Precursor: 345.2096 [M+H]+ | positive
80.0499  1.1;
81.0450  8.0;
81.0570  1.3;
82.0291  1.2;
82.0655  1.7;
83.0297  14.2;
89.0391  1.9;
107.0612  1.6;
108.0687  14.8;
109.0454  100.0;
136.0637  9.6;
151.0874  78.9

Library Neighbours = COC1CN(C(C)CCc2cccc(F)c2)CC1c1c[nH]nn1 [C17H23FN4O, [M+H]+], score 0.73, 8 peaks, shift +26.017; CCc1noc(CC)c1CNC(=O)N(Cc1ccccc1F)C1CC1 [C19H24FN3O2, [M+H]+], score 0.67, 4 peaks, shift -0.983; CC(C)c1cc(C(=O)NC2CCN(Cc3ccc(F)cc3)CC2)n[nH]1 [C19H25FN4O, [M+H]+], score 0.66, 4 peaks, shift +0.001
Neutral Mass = 344.2012
Formula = C19H25FN4O
Fragments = 151.0874 C8H11N2O+, 136.0637 C7H8N2O+, 109.0454 C7H6F+, 108.0687 C6H8N2+, 81.0450 C4H5N2+
Diagnostic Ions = 109.0454 = fluorobenzyl
Rdbe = 9
Smiles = CC(C)c1cc(C(=O)N2CCN(Cc3ccccc3F)CC2)n(C)n1
Instrument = Bruker timsTOF Pro 2
Collision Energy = 60 eV
Ccs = 192.9
